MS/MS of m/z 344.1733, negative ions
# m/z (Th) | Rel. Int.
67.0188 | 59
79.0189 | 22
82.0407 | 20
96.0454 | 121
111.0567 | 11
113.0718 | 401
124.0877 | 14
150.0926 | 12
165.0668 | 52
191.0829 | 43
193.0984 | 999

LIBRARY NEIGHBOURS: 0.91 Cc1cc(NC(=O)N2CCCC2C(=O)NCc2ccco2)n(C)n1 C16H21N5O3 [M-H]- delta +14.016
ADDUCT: [M-H]-
NEUTRAL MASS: 345.1801
FORMULA: C17H23N5O3
FRAGMENTS: 193.0984 C10H13N2O2-; 165.0668 C8H9N2O2-; 113.0718 C5H9N2O-; 96.0454 C5H6NO-; 67.0188 C4H3O-
SMILES: CCCn1nccc1NC(=O)N1CCCC1C(=O)NCc1ccco1
NAME: N2-[(furan-2-yl)methyl]-N1-(1-propyl-1H-pyrazol-5-yl)pyrrolidine-1,2-dicarboxamide
INSTRUMENT: Bruker timsTOF Pro 2
COLLISION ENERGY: 40 eV
CCS: 190.4
